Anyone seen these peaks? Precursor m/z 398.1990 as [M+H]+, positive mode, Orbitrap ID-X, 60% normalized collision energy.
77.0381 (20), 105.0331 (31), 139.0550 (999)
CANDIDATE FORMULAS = C22H28N3O2P (-0.5 ppm), C21H24FN5O2 (+0.8 ppm), C18H25F2N5O3 (-2.1 ppm), C13H31N7O3S2 (-3.2 ppm); 35 CHNOPSFCl formulas within 5 ppm
FORMULA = C21H24FN5O2
DIAGNOSTIC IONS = 77.0381 = phenyl
SMILES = C(c1ccc(OC)c(F)c1)N1CCC(Oc2ncc(-c3cnn(C)c3)cn2)CC1
NAME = 2-({1-[(3-fluoro-4-methoxyphenyl)methyl]piperidin-4-yl}oxy)-5-(1-methyl-1H-pyrazol-4-yl)pyrimidine
